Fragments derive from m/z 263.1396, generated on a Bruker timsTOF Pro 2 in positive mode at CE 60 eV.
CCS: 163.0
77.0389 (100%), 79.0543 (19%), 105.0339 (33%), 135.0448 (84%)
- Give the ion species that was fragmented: [M+H]+
- Give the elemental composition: C14H18N2O3
- What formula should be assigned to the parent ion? C14H19N2O3+
- double_bond_equivalents: 7
- Structure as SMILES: CN(Cc1ccc2c(c1)OCO2)C(=O)C1CCNC1
